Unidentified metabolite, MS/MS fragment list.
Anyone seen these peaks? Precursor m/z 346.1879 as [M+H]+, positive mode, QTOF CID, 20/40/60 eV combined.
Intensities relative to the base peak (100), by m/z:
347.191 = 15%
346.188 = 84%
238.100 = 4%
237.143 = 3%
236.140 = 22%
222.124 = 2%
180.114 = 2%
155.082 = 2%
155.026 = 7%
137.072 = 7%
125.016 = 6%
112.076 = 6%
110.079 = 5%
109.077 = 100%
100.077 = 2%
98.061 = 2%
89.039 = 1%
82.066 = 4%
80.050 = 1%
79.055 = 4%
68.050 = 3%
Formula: C17H23N5O3
Groups: amide; morpholine; pyrazole
Smiles: Cc1cc(C)n(CC(=O)N2CCOC(C)C2c2nc(C3CC3)no2)n1
